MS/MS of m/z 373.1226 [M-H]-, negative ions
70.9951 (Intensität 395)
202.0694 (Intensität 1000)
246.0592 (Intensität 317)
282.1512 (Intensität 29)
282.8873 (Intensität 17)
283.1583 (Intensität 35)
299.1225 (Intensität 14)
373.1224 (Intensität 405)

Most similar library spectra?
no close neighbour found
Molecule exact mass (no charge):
374.1300
Which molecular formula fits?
C19H22N2O4S
What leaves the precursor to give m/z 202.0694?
C7H9NO4
Rings/DBs:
10
Q: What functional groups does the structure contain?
carboxylic acid, amide, benzene ring, morpholine, thiazole
Which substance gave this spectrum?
2-{4-[2-(4-ethylphenyl)-4-methyl-1,3-thiazole-5-carbonyl]morpholin-2-yl}acetic acid
What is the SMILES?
CCc1ccc(-c2nc(C)c(C(=O)N3CCOC(CC(=O)O)C3)s2)cc1
Which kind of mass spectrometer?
Bruker timsTOF Pro 2
CE:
stepped 20/40/60 eV
Collision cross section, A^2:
202.4
